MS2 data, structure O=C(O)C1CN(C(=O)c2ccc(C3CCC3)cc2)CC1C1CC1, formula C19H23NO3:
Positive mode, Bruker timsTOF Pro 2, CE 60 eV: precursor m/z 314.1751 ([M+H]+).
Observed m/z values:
>30%: m/z 103.0549 [C8H7+]	131.0498 [C9H7O+]
5-30%: m/z 77.0392 [C6H5+]
<5%: m/z 102.0471 [C8H6+]	159.0811 [C11H11O+]
